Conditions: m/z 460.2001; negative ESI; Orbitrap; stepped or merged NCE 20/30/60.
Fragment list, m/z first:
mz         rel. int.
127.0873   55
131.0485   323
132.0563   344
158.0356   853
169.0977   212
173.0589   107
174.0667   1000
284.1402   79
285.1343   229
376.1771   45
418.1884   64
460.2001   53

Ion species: [M-H]-
Neutral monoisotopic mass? 461.2063
Best-matching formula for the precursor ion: C25H26N5O4-
Label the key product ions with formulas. 285.1343 C15H17N4O2-; 174.0667 C9H8N3O-; 158.0356 C8H4N3O-; 132.0563 C7H6N3-; 131.0485 C7H5N3-
What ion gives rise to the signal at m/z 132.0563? C7H6N3-
Which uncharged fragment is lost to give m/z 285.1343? C10H9NO2
Suggest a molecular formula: C25H27N5O4
In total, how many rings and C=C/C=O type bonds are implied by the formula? 15
What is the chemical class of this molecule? Organoheterocyclic compounds > Azoles > Oxadiazoles
Which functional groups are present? amide; benzene ring; piperidine
Annotated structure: CC(=O)Nc1ccc(CC(=O)N2CCCC(c3nc(-c4ccc(NC(C)=O)cc4)no3)C2)cc1
Which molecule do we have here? N-[4-(5-{1-[2-(4-ACETAMIDOPHENYL)ACETYL]PIPERIDIN-3-YL}-1,2,4-OXADIAZOL-3-YL)PHENYL]ACETAMIDE
